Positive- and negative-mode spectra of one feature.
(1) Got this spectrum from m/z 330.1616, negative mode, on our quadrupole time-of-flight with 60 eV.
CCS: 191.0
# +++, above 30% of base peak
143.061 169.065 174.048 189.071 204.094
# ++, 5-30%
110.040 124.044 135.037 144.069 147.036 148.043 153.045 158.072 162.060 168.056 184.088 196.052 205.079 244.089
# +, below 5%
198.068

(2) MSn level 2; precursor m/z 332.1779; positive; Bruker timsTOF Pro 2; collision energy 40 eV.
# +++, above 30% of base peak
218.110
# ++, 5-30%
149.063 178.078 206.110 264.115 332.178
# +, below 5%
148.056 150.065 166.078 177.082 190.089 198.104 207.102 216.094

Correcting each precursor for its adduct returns 331.1689 from 330.1616 as [M-H]-; 331.1706 from 332.1779 as [M+H]+.
Formula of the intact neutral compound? C18H22FN3O2
Top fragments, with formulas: from the [M-H]- precursor, 204.094 C11H11FN3-, 196.052 C11H6N3O-, 184.088 C11H10N3-, 168.056 C10H6N3-, 110.040 C6H5FN-
Enter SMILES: N(C(=O)COC1CCCC1)c1ccc(-n2nc(C)cc2C)c(F)c1
